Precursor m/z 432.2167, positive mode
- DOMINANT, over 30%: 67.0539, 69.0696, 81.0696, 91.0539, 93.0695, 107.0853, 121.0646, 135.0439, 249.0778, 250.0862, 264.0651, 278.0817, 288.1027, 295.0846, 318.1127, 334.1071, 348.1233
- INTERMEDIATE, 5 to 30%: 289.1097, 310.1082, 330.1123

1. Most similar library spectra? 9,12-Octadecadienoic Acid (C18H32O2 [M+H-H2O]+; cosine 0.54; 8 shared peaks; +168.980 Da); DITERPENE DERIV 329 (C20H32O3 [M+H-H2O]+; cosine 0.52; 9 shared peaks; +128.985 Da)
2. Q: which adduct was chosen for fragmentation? [M+H-H2O]+
3. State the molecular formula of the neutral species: C27H31NO5
4. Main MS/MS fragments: 334.1071 C20H16NO4+, 295.0846 C17H13NO4+, 264.0651 C16H10NO3+, 250.0862 C16H12NO2+, 135.0439 C8H7O2+, 81.0696 C6H9+, 69.0696 C5H9+, 67.0539 C5H7+
5. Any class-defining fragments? 91.0539 = benzyl/tropylium, 69.0696 = prenyl cation
6. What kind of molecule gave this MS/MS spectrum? Quinolines and derivatives / Phenylquinolines
7. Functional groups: lactam, alcohol, methoxy, benzene ring, prenyl
8. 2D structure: COc1ccc(C2(O)c3c(ccc4c3OC(C)(CCC=C(C)C)C=C4)NC(=O)C2OC)cc1
9. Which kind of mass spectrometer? Orbitrap ID-X
10. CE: NCE 60
